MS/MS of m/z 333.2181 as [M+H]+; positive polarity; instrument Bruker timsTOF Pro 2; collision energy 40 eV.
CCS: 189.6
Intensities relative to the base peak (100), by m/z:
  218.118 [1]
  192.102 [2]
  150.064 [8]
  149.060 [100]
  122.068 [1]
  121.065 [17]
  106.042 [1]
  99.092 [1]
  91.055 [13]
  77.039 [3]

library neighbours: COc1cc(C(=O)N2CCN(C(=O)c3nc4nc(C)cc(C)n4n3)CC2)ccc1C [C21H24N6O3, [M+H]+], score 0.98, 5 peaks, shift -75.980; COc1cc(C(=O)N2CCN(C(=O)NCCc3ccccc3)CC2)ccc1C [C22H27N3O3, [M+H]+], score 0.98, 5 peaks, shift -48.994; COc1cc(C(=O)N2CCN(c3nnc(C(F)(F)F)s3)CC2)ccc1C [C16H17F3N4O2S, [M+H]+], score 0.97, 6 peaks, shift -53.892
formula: C19H28N2O3
smiles: COc1cc(C(=O)N2CCN(CCC3CCCO3)CC2)ccc1C
